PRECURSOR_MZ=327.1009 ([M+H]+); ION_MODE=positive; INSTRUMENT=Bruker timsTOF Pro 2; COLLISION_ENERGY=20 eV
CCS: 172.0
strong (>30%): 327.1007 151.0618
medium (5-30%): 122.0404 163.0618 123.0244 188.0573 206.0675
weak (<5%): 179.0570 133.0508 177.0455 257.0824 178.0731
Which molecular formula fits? C15H11FN6O2. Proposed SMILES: c12ncn(Cc3noc(-c4ccc(F)cc4)n3)c(=O)c1cnn2C.
